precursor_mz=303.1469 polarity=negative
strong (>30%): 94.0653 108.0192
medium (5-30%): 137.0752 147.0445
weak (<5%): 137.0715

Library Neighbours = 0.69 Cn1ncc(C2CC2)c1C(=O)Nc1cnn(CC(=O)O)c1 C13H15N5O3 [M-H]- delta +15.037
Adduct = [M-H]-
Candidate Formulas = C15H20N4O3 (+2.1 ppm), C12H24ClF3N2O (+4.1 ppm), C10H21ClN8O (+4.9 ppm); 20 CHNOPSFCl formulas within 10 ppm
Formula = C15H20N4O3
Precursor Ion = C15H19N4O3-
Fragments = 108.0192 C4H2N3O-; 94.0653 C6H8N-
Smiles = CCCC(C(=O)O)n1ccc(NC(=O)c2ccc(C)n2C)n1
Instrument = Bruker timsTOF Pro 2
Collision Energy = 60 eV
Ccs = 183.6
